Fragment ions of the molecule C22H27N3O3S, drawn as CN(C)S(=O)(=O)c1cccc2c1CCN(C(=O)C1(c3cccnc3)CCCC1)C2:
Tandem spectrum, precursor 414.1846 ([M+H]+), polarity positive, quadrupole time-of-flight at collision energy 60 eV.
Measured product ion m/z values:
91.0549=4(C7H7+) 106.0658=9(C7H8N+) 118.0660=39(C8H8N+) 119.0740=58(C8H9N+) 132.0816=7(C9H10N+) 144.0817=7(C10H10N+) 146.0972=100(C10H12N+) 148.1127=41(C10H14N+) 221.1203=6 248.1414=13 249.1495=10 277.1697=6(C19H21N2+)
Collision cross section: 188.7
